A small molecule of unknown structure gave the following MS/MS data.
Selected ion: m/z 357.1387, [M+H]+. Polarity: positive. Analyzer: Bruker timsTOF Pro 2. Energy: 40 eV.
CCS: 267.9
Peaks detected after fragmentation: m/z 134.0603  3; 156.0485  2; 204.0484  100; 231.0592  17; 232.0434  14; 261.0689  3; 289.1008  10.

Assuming [M+H]+, subtracting the adduct gives 357.1387 - 1.0073 = 356.1314 Da for the neutral.
83 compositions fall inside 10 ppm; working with C18H20N4O2S (+2.0 ppm; RDBE 11).
Observed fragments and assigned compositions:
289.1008 C15H17N2O2S+, loss of C3H4N2
261.0689 C13H13N2O2S+, loss of C5H8N2
232.0434 C12H10NO2S+, loss of C6H11N3
231.0592 C12H11N2OS+, loss of C6H10N2O
204.0484 C11H10NOS+, loss of C7H11N3O
Fragment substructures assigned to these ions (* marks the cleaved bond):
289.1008 *CCCNC(=O)Cc1csc(-c2ccc(OC)cc2)n1
261.0689 *CNC(=O)Cc1csc(-c2ccc(OC)cc2)n1
232.0434 *C(=O)Cc1csc(-c2ccc(OC)cc2)n1
231.0592 *CNC(=O)Cc1csc(-c2ccc(*)cc2)n1
We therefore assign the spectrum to COc1ccc(-c2nc(CC(=O)NCCCn3ccnc3)cs2)cc1, a compound of formula C18H20N4O2S.
